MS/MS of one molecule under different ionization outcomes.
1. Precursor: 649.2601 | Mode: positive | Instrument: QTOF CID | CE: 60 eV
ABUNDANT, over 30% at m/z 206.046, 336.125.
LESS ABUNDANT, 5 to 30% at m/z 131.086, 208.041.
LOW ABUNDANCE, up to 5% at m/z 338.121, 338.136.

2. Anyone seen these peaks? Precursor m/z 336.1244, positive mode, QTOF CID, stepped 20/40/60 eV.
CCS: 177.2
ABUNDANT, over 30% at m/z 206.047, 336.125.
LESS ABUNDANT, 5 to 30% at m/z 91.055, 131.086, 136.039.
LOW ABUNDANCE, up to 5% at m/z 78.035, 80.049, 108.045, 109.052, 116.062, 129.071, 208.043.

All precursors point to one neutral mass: 313.1354 from 649.2601 as [2M+Na]+, 313.1352 from 336.1244 as [M+Na]+.
Question: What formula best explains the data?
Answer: C15H23NO4S
Question: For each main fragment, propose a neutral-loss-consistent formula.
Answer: from the [M+Na]+ precursor, 208.043 C10H10NO2S+, 206.047 C5H13NNaO4S+, 131.086 C10H11+, 91.055 C7H7+
Question: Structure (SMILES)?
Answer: C(OC)C(CS(=O)(=O)NC1CCCc2ccccc21)OC
